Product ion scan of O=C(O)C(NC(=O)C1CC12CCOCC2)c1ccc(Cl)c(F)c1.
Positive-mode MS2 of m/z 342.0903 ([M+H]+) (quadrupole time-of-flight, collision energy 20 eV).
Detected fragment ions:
strong (>30%): 139.076 93.070 [C7H9+]
medium (5-30%): 342.089 [C16H18ClFNO4+] 91.054 [C7H7+] 77.039 [C6H5+]
weak (<5%): 121.065
Collision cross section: 178.5
